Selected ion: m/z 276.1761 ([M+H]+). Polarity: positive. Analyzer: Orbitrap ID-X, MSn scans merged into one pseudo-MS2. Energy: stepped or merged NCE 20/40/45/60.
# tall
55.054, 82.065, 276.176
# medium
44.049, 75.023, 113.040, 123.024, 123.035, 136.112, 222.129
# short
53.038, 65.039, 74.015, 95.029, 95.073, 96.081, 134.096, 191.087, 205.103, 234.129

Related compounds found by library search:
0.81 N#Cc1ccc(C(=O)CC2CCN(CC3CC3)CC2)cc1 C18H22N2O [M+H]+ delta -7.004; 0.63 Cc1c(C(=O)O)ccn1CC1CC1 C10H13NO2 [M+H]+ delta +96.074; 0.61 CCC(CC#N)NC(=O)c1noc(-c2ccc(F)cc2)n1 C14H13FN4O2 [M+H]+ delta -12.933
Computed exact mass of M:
275.1685
Formula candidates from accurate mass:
C17H22FNO (+1.0 ppm), C7H20F3N7O (+2.5 ppm), C14H23F2NO2 (-3.1 ppm)
Formula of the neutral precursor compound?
C17H22FNO
Key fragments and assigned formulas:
123.024 C7H4FO+, 82.065 C5H8N+, 55.054 C4H7+
Substructures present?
ketone; tertiary amine; benzene ring; piperidine; aryl fluoride
Molecular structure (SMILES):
O=C(CC1CCN(CC2CC2)CC1)c1ccc(F)cc1
